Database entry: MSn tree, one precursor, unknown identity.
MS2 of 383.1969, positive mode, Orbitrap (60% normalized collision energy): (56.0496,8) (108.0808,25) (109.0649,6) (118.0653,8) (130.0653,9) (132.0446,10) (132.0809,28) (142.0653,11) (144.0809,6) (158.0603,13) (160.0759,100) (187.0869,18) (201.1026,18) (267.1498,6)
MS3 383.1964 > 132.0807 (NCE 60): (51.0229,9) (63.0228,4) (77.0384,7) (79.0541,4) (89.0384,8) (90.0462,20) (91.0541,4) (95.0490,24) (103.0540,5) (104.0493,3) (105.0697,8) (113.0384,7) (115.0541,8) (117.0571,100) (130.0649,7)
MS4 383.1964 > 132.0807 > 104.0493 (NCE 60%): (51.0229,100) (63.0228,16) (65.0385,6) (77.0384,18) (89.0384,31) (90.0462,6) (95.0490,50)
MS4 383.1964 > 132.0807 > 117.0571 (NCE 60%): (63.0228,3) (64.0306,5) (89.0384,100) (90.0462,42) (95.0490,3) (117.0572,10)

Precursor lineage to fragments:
C22H27N2O4+ -(C13H17NO4)-> C9H10N+ -(C2H4)-> C7H6N+
C22H27N2O4+ -(C13H17NO4)-> C9H10N+ -(CH3)-> C8H7N+
Adduct: [M+H]+
Formula: C22H26N2O4
Np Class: Alkaloids > Tryptophan alkaloids
Smiles: C=CC1CN2CCC3(C(=O)Nc4ccccc43)C2CC1C(=COC)C(=O)OC
Reported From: Uncaria rhynchophylla, Uncaria sinensis, Mitragyna speciosa and others
